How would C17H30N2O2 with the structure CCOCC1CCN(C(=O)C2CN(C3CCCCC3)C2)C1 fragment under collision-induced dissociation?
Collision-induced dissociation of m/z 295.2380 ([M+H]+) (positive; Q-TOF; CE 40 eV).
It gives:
184.1336 999 C10H18NO2+
156.1023 37 C8H14NO2+
142.1232 63 C8H16NO+
138.0918 177 C8H12NO+
130.1232 507 C7H16NO+
128.1074 30 C7H14NO+
128.0710 45 C6H10NO2+
112.1124 210 C7H14N+
110.0968 38 C7H12N+
99.0807 29 C6H11O+
84.0815 390 C5H10N+
83.0859 68 C6H11+
